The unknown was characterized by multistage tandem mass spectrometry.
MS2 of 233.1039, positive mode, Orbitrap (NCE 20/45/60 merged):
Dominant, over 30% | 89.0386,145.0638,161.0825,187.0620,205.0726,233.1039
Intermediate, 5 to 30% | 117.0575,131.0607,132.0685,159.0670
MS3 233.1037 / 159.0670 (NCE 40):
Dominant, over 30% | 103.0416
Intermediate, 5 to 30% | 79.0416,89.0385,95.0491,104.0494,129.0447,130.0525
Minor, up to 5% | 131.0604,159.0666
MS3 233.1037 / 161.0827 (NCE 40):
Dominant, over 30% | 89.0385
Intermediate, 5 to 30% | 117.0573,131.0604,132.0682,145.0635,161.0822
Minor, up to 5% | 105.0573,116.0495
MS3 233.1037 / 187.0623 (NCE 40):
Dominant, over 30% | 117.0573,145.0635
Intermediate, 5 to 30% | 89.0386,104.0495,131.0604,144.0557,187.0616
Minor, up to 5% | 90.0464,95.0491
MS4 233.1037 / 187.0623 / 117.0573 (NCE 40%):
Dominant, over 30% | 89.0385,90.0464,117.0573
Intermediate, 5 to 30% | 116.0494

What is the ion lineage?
C11H13N4O2+, minus C3H6O2 gives C8H7N4+
C11H13N4O2+, minus C3H4O2 gives C8H9N4+
C11H13N4O2+, minus C2H6O gives C9H7N4O+
- Precursor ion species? [M+H]+
- Candidate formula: C11H12N4O2
- Annotation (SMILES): n1ncc2ccccc2c1NNC(=O)OCC
- Compound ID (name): todralazine
